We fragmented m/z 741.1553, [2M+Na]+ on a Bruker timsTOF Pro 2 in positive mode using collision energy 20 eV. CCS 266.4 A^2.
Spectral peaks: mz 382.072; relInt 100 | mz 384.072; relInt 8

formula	C18H17NO5S
precursor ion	C36H34N2NaO10S2+
fragments	382.072 C18H17NNaO5S+
